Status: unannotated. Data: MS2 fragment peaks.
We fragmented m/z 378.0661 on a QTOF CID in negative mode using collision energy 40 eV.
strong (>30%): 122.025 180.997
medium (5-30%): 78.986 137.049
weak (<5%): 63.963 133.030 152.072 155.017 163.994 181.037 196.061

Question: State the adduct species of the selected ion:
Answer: [M-H]-
Question: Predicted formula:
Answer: C17H17NO7S
Question: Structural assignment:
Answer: COc1cc(NC(=O)c2ccccc2S(C)(=O)=O)c(C(=O)O)cc1OC
Question: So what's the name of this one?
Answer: 2-(2-methanesulfonylbenzamido)-4,5-dimethoxybenzoic acid
